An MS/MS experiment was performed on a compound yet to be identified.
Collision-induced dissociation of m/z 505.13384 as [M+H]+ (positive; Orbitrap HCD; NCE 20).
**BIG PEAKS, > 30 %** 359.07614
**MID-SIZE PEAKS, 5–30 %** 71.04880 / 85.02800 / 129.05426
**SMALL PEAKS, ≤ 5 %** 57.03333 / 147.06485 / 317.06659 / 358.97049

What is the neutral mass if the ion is [M+H]+? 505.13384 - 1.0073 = 504.1266 Da.
Formula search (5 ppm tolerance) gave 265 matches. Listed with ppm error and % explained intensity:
C18H17FN10O7 0.0 ppm, 100%
C14H22F2N6O12 +0.4 ppm, 100%
C24H24O12 -0.4 ppm, 100%
Candidate C24H24O12 preferred (-0.4 ppm, RDBE 13); candidates such as C18H17FN10O7 achieve the same coverage only with more heteroatom kinds.
Fragment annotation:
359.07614 C18H15O8+, loss of an anhydro-deoxyhexose (C6H10O4)
129.05426 C6H9O3+, loss of C18H16O9
85.02800 C4H5O2+, loss of C20H20O10
71.04880 C4H7O+, loss of C20H18O11
Cleavage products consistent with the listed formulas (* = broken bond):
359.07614 *Oc1c(-c2ccc(O)cc2)oc2c(OC(C)=O)c(OC)cc(O)c2c1=O
85.02800 *C(C)C(O)C(*)O
ID: COc1cc(O)c2c(=O)c(OC3OC(C)C(O)C(O)C3O)c(-c3ccc(O)cc3)oc2c1OC(C)=O  FORMULA: C24H24O12
Chemical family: Flavonoids / Flavonoid glycosides
